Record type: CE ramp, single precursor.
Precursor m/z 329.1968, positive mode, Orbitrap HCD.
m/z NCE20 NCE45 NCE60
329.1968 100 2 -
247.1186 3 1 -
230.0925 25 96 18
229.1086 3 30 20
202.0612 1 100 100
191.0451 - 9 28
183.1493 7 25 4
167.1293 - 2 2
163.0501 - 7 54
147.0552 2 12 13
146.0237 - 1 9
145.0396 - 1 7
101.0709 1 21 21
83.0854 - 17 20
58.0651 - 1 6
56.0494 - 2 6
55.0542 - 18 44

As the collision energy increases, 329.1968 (C18H25N4O2+) gives way to 202.0612 (C10H8N3O2+) as the dominant ion.
Identify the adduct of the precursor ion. [M+H]+. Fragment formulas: 230.0925 C12H12N3O2+, 229.1086 C12H13N4O+, 202.0612 C10H8N3O2+, 183.1493 C10H19N2O+, 147.0552 C8H7N2O+, 101.0709 C4H9N2O+, 83.0854 C6H11+, 55.0542 C4H7+. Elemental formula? C18H24N4O2. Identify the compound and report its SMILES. O=C(NCCCNC1CCCCC1)c1nc(=O)c2ccccc2[nH]1.
